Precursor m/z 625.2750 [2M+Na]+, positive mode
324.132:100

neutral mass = 301.1426
formula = C16H19N3O3
instrument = Bruker timsTOF Pro 2
collision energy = 60 eV
ccs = 246.1
